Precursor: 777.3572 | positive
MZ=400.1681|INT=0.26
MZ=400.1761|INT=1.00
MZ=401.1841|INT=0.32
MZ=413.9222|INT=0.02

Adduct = [2M+Na]+
Formula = C21H23N5O2
Instrument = Bruker timsTOF Pro 2
Collision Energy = 40 eV
Ccs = 271.5
